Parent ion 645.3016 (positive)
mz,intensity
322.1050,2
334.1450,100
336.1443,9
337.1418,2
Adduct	[2M+Na]+
Neutral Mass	311.1555
Formula	C16H25NO3S
Precursor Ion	C32H50N2NaO6S2+
Instrument	Bruker timsTOF Pro 2
Collision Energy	20 eV
Ccs	244.4
